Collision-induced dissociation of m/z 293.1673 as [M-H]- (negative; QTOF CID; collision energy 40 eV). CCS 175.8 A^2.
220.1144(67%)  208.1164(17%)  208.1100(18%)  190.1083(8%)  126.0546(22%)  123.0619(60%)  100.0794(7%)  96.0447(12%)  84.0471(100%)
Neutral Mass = 294.1744
Candidate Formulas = C16H23FN2O2 (+0.7 ppm), C9H23FN8S (-1.6 ppm), C11H24ClFN6 (+3.7 ppm), C15H28ClFO2 (-5.5 ppm), C16H26N2OS (-6.8 ppm); 14 CHNOPSFCl formulas within 10 ppm
Formula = C16H23FN2O2
Smiles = CNC(=O)CCCC(=O)NC(C)c1cc(C)c(F)c(C)c1
